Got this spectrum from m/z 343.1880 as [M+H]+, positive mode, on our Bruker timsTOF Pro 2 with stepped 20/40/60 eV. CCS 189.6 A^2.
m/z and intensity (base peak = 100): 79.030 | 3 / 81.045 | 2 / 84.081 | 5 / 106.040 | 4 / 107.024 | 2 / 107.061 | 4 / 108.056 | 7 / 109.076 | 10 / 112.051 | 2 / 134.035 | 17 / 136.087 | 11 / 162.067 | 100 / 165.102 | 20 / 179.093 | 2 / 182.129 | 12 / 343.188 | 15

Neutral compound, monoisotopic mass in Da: 342.1804
Which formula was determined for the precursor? C17H23N6O2+
Annotated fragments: 165.102 C9H13N2O+, 162.067 C8H8N3O+, 134.035 C6H4N3O+
Assigned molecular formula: C17H22N6O2
What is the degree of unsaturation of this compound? 10
Which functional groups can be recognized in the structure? urea; pyrimidine
2D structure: CCc1nc(C2(NC(=O)Nc3cnc(C4CC4)nc3)CCCC2)no1
